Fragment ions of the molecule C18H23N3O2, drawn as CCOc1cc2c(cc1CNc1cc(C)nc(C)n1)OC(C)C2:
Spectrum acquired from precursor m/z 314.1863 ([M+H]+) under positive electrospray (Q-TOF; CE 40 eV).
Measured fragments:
low, up to 5%	79.0547
mid, 5 to 30%	93.0704 [C7H9+] 105.0703 [C8H9+] 107.0861 [C8H11+] 117.0705 [C9H9+] 119.0495 [C8H7O+] 119.0860 [C9H11+] 121.0652 [C8H9O+] 133.0649 [C9H9O+] 135.0808 [C9H11O+] 145.1016 [C11H13+] 149.0602 [C9H9O2+] 149.0953 [C10H13O+] 163.1121 [C11H15O+] 285.1479 [C16H19N3O2+]
high, over 30%	91.0547 [C7H7+] 124.0873 [C6H10N3+] 147.0808 [C10H11O+] 163.0757 [C10H11O2+] 191.1070 [C12H15O2+]
